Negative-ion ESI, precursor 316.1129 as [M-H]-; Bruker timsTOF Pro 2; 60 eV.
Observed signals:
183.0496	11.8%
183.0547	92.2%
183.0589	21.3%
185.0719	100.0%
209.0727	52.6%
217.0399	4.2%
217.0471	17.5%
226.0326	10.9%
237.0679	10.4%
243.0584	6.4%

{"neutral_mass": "317.1198", "formula": "C16H19N3O2S", "rdbe": "9", "groups": "amide; thioether; benzene ring; pyrimidine", "smiles": "Cc1c(-c2ccccc2)[nH]c(SC(C)C(=O)N(C)C)nc1=O"}
